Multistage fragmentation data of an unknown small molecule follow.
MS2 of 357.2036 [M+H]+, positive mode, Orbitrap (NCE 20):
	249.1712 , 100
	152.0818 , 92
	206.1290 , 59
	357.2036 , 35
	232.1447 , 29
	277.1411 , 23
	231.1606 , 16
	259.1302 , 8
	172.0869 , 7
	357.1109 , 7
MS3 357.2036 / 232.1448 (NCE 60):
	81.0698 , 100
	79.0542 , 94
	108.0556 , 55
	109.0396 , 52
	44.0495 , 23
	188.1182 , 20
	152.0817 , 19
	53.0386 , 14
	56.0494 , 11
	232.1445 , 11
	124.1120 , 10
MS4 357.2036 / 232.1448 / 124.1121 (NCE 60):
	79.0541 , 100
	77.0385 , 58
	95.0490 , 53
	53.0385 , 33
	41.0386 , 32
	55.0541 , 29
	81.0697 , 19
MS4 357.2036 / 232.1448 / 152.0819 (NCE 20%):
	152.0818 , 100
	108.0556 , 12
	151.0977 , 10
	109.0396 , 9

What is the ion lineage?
C18H25N6O2+, minus C5H7N3O gives C13H18N3O+, minus C5H4N2O gives C8H14N+
C18H25N6O2+, minus C5H7N3O gives C13H18N3O+, minus C6H8 gives C7H10N3O+
{"formula": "C18H24N6O2", "name": "(4aR,8aR)-1,4-bis(4-methyl-1H-pyrazole-3-carbonyl)-decahydroquinoxaline", "smiles": "Cc1cn[nH]c1C(=O)N1CCN(C(=O)c2[nH]ncc2C)C2CCCCC21"}
